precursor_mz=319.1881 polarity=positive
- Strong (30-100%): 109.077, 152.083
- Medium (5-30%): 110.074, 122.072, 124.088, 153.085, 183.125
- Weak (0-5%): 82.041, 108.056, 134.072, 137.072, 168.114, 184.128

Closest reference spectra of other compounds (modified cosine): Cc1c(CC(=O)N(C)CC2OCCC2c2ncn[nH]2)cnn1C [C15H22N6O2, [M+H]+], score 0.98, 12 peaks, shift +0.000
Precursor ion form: [M+H]+
Formula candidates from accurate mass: C15H22N6O2 (+1.3 ppm), C10H22F4N6O (+5.3 ppm), C19H26O4 (-7.2 ppm), C17H31ClOS (+7.6 ppm), C15H24F6 (+8.2 ppm); 24 CHNOPSFCl formulas within 10 ppm
Chemical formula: C15H22N6O2
Major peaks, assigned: 152.083 C7H10N3O+, 122.072 C6H8N3+, 109.077 C6H9N2+
m/z 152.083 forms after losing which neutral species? C8H13N3O
Rings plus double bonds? 8
Predicted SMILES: Cc1n[nH]c(C)c1CC(=O)N(C)CC1OCCC1c1ncn[nH]1
Structure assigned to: 2-(3,5-dimethyl-1H-pyrazol-4-yl)-N-methyl-N-{[(2S,3S)-3-(1H-1,2,4-triazol-5-yl)oxolan-2-yl]methyl}acetamide
Which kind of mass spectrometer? Bruker timsTOF Pro 2
Collision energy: 40 eV
Collision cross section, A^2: 175.3
